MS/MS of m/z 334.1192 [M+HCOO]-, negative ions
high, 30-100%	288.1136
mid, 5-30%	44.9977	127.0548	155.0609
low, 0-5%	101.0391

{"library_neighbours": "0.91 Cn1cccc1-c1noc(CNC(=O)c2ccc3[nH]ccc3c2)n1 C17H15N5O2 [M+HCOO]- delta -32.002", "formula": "C18H15N3O", "precursor_ion": "C19H16N3O3-", "neutral_losses": "CH2O2 (formic acid from the adduct) to 288.1136", "smiles": "O=C(NCc1ccccc1)c1cnnc(-c2ccccc2)c1", "instrument": "Orbitrap ID-X", "collision_energy": "stepped or merged NCE 15/20/60"}
